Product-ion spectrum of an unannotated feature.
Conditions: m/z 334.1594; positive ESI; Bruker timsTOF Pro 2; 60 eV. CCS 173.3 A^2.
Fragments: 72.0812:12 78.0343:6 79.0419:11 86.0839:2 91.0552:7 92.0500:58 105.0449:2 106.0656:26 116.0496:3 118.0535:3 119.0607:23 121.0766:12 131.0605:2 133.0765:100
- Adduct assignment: [M+H]+
- What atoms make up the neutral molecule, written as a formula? C17H23N3O2S
- Can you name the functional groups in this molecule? tertiary amine; sulfonamide; benzene ring; pyridine
- Candidate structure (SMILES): Cc1ccc(S(=O)(=O)N(CCN(C)C)Cc2ccccn2)cc1
- What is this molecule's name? N-[2-(dimethylamino)ethyl]-4-methyl-N-[(pyridin-2-yl)methyl]benzene-1-sulfonamide
